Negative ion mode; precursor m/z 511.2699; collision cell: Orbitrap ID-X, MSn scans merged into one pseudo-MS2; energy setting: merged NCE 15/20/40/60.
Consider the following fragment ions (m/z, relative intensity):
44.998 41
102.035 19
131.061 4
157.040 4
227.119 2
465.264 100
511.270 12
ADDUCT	[M+HCOO]-
NEUTRAL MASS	466.2733
CANDIDATE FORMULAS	C17H39ClN10OS (-0.1 ppm), C22H35FN6O4 (+2.8 ppm), C30H34N4O (-3.4 ppm); 51 CHNOPSFCl formulas within 5 ppm
FORMULA	C30H34N4O
FRAGMENTS	465.264 C30H33N4O-; 131.061 C8H7N2-; 102.035 C7H4N-
NEUTRAL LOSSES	CH2O2 (formic acid from the adduct) to 465.264
SMILES	N#Cc1ccc(CNC(=O)CCCCCN2CCN(c3ccccc3-c3ccccc3)CC2)cc1
